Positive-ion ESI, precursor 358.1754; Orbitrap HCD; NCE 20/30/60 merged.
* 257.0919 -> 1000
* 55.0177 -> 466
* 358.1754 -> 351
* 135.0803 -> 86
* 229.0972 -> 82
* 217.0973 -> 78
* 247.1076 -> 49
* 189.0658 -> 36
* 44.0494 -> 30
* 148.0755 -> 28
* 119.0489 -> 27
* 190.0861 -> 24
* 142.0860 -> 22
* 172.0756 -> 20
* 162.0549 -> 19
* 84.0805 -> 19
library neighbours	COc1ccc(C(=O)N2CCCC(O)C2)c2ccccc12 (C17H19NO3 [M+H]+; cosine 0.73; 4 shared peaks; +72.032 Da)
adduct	[M+H]+
neutral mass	357.1689
formula	C19H23N3O4
smiles	CCOc1ccc(-c2cc(=O)n(CC(=O)NCC3CCCO3)cn2)cc1
